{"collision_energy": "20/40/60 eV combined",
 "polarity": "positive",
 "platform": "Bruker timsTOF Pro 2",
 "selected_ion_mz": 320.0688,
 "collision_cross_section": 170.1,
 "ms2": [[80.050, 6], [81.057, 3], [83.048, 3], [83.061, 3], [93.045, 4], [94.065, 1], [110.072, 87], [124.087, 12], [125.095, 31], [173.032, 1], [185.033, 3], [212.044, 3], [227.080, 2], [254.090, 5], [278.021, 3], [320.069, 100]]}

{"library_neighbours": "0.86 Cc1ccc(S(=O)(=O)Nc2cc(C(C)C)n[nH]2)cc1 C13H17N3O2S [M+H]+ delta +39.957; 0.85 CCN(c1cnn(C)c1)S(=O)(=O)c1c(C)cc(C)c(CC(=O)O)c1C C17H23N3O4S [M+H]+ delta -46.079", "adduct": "[M+H]+", "neutral_mass": "319.0602", "formula": "C12H12F3N3O2S", "name": "3,4,5-trifluoro-N-[3-(propan-2-yl)-1H-pyrazol-5-yl]benzene-1-sulfonamide", "smiles": "CC(C)c1cc(NS(=O)(=O)c2cc(F)c(F)c(F)c2)[nH]n1"}
